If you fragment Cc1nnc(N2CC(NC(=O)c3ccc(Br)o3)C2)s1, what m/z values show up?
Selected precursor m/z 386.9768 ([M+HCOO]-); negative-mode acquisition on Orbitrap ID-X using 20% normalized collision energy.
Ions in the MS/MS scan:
Large (30-100%): m/z 78.9182 [Br-],340.9702 [C11H10BrN4O2S-]
Medium (5-30%): m/z 195.0335
Small (0-5%): m/z 44.9977,57.9751,144.9286,167.0387
